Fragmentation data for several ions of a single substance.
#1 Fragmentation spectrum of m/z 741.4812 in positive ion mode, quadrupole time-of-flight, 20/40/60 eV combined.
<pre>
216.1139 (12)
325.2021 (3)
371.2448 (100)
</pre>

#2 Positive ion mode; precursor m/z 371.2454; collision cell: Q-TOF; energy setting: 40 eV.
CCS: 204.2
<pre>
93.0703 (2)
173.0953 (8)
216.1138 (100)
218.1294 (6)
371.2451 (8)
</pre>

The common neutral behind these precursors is 370.2370 from 741.4812 as [2M+H]+, 370.2381 from 371.2454 as [M+H]+.
formula	C21H30N4O2
fragments	from the [M+H]+ precursor, 218.1294 C12H16N3O+; 216.1138 C12H14N3O+
smiles	CCOC1CC2(CCN(C(=O)c3cnc4c(c3)c(C(C)(C)C)nn4C)C2)C1
